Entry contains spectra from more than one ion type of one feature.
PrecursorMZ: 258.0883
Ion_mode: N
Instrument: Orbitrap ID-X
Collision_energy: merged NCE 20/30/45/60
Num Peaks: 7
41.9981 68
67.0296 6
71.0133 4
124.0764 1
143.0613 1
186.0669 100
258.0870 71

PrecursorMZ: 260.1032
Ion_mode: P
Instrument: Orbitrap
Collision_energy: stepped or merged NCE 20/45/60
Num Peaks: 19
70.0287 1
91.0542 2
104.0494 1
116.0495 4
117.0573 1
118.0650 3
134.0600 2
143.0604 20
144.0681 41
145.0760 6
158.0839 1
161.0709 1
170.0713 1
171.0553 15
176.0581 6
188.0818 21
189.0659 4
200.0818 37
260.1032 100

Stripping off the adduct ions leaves 259.0956 from 258.0883 as [M-H]-, 259.0959 from 260.1032 as [M+H]+.
Formula: C13H13N3O3
Fragments: from the [M-H]- precursor, 186.0669 C10H8N3O-, 71.0133 C3H3O2-, 67.0296 C3H3N2-, 41.9981 CNO-
Smiles: O=C(O)CCNC(=O)c1cccc(-n2ccnc2)c1
